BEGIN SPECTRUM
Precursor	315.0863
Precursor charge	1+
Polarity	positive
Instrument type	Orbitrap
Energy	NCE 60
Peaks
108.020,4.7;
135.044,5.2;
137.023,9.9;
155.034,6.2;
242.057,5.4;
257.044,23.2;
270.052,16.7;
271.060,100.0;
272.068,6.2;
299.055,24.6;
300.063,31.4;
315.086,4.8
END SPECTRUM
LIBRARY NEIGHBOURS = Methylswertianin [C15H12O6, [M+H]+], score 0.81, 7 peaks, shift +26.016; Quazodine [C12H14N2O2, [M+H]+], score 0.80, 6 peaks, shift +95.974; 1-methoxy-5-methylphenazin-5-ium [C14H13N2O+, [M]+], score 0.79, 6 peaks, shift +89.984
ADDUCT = [M+H]+
NEUTRAL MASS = 314.0790
FORMULA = C17H14O6
FRAGMENTS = 300.063 C16H12O6+, 299.055 C16H11O6+, 271.060 C15H11O5+
NAME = 5,7-Dimethoxyluteolin
SMILES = COc1cc(OC)c2c(=O)cc(-c3ccc(O)c(O)c3)oc2c1
